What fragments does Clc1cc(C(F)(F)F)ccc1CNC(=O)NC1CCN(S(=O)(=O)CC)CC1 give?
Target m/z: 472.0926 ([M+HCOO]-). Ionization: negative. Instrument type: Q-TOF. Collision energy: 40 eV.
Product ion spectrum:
Dominant (over 30%): 191.086 [C7H15N2O2S-]
Intermediate (5 to 30%): 93.002 [C2H5O2S-], 108.013 [C2H6NO2S-], 217.064, 233.994 [C9H4ClF3NO-]
Minor (up to 5%): 161.037, 163.054 [C5H11N2O2S-], 216.081
CCS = 205.4
